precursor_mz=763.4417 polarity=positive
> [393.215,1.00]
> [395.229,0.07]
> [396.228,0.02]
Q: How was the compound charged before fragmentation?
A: [2M+Na]+
Q: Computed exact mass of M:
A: 370.2256
Q: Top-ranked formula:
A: C22H30N2O3
Q: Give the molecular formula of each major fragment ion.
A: 393.215 C22H30N2NaO3+
Q: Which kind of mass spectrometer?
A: Bruker timsTOF Pro 2
Q: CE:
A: 40 eV
Q: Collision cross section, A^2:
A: 282.8
